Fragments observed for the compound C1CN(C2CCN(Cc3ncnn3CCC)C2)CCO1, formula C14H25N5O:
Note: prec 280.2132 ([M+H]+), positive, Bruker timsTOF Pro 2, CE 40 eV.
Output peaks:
82.0661;100 [C5H8N+] 84.0817;38 [C5H10N+] 88.0767;3 [C4H10NO+] 100.0763;6 [C5H10NO+] 112.0761;2 [C6H10NO+] 126.0919;17 [C7H12NO+] 140.1075;4 [C8H14NO+] 141.1029;11 [C7H13N2O+] 165.0552;3 169.1344;21 [C9H17N2O+]
